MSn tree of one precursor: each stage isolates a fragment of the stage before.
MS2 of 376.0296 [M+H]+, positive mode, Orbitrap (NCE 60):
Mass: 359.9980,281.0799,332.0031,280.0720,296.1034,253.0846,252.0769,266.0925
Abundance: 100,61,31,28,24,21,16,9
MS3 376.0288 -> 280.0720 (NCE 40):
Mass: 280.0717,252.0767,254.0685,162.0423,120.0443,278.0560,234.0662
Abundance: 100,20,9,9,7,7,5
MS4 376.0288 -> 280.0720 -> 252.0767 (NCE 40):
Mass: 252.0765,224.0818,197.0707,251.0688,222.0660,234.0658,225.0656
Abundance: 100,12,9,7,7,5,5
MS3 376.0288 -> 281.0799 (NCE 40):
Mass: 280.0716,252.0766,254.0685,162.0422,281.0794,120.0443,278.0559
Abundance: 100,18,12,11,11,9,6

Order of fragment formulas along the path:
C16H15BrN3O3+ -(CH5Br)-> C15H10N3O3+ -(CO)-> C14H10N3O2+
C16H15BrN3O3+ -(CH4Br)-> C15H11N3O3+
FORMULA	C16H14BrN3O3
SMILES	COc1cc2ncnc(Nc3ccc(O)c(Br)c3)c2cc1OC
NAME	WHI-P154
